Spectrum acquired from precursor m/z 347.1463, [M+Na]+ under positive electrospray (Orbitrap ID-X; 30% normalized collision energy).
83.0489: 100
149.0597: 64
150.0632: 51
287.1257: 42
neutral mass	324.1573
formula	C17H24O6
precursor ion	C17H24NaO6+
fragments	287.1257 C15H20NaO4+; 149.0597 C9H9O2+; 83.0489 C5H7O+
neutral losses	C2H4O2 (acetic acid) to 287.1257
np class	Terpenoids; Sesquiterpenoids
smiles	CC=C(C)C(=O)OC1C=C(CO)C(=O)C(OC(C)=O)C1C(C)C
main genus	Sphaeranthus
